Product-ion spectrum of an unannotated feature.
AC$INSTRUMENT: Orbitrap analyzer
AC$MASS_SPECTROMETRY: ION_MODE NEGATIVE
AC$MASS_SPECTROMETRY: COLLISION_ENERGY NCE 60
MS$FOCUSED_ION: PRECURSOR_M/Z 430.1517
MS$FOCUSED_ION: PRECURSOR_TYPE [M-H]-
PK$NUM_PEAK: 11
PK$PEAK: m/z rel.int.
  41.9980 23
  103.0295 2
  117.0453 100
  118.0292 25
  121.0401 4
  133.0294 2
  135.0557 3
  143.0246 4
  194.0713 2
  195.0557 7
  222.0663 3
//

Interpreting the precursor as [M-H]- gives M = 430.1517 + 1.0073, i.e. 431.1590 Da.
Got 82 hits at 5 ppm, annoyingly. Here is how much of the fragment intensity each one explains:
C15H25N7O6S +0.6 ppm, 100%
C23H21N5O4 -0.9 ppm, 99%
C18H22ClN9O2 +1.1 ppm, 99%
C14H23FN9O4P -1.1 ppm, 100%
C16H26F4N3O4P -1.7 ppm, 100%
Coverage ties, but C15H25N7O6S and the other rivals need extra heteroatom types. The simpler C23H21N5O4 is right (-0.9 ppm; RDBE 16).
Main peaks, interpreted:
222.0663 C13H8N3O-, loss of C10H12N2O3
143.0246 C8H3N2O-, loss of C15H17N3O3
121.0401 C6H5N2O-, loss of C17H15N3O3
118.0292 C7H4NO-, loss of C16H16N4O3
117.0453 C7H5N2-, loss of C16H15N3O4
41.9980 CNO-, loss of C22H20N4O3; cyanate
Note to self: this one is c1cccc(OC)c1C=NNC(=O)c1cccc(C(=O)NN=Cc2ccccc2OC)n1, C23H21N5O4.
